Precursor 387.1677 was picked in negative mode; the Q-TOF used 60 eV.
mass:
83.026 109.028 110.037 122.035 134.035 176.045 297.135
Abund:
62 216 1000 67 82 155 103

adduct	[M+HCOO]-
neutral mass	342.1692
candidate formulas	C18H22N4O3 (+0.9 ppm), C13H31ClN4S2 (+4.8 ppm), C11H19FN10O2 (+5.4 ppm), C16H29F3S2 (+9.4 ppm); 49 CHNOPSFCl formulas within 10 ppm
formula	C18H22N4O3
fragments	297.135 C16H17N4O2-; 176.045 C8H6N3O2-; 134.035 C6H4N3O-; 122.035 C5H4N3O-; 110.037 C4H4N3O-
groups	lactam, alcohol, benzene ring
smiles	CN1C(=O)CC(CNc2cncc(OCCO)n2)C1c1ccccc1
